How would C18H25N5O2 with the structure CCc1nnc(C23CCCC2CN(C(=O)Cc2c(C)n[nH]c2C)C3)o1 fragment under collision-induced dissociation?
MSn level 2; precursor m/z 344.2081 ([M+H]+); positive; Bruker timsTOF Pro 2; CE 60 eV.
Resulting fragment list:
• 208.1448, int 26
• 179.1192, int 130
• 165.1033, int 113
• 152.1193, int 37
• 125.0716, int 25
• 110.0972, int 60
• 109.0769, int 999
• 108.0813, int 31
• 99.0559, int 21
• 81.0707, int 45
• 79.0550, int 33
